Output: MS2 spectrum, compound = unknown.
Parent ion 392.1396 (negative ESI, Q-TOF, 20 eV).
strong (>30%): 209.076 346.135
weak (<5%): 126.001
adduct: [M+HCOO]-
neutral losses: CH2O2 (formic acid from the adduct) to 346.135
formula: C16H21N5O2S
groups: amide; urea; thiophene; imidazole
smiles: O=C(NCCn1ccnc1)N1CCCN(C(=O)c2ccsc2)CC1
name: N-[2-(1H-imidazol-1-yl)ethyl]-4-(thiophene-3-carbonyl)-1,4-diazepane-1-carboxamide
